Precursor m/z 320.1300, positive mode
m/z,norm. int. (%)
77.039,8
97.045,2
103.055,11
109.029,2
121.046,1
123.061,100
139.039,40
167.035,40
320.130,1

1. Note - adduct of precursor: [M+H]+
2. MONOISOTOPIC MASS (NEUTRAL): 319.1220
3. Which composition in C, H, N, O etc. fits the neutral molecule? C17H18FNO4
4. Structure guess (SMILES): c1cc(=O)c(OCC(=O)N(C)Cc2ccc(F)cc2C)c(C)o1
5. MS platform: Bruker timsTOF Pro 2
6. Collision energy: 20/40/60 eV combined
7. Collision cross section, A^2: 171.7
